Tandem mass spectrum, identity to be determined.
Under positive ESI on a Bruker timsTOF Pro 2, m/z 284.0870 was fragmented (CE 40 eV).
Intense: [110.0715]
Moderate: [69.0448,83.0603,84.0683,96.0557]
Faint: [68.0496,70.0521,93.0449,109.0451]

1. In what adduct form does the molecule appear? [M+H]+
2. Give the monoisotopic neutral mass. 283.0791
3. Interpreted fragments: 110.0715 C5H8N3+, 96.0557 C4H6N3+, 83.0603 C4H7N2+, 69.0448 C3H5N2+
4. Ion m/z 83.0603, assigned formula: C4H7N2+
5. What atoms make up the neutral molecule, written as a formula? C12H14FN3O2S
6. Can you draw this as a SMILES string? Cc1ccc(F)cc1S(=O)(=O)N(C)c1cnn(C)c1
